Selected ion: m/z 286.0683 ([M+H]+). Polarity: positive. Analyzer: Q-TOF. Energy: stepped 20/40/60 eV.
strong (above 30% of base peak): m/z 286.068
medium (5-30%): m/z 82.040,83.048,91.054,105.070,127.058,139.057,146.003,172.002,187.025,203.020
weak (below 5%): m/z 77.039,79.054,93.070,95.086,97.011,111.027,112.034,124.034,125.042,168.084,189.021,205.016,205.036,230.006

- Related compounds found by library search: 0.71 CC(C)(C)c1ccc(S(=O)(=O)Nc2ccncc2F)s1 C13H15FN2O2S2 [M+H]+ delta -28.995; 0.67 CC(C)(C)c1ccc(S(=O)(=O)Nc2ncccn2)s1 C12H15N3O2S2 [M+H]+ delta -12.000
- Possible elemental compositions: C11H15N3O2S2 (+1.6 ppm), C7H11F3N5O2P (+2.7 ppm), C9H17FNO4PS (+3.6 ppm), C11H10ClF2N5 (+6.1 ppm); 39 CHNOPSFCl formulas within 10 ppm
- MolecularFormula: C11H15N3O2S2
- Top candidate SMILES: CC(C)(C)c1ccc(S(=O)(=O)Nc2cn[nH]c2)s1
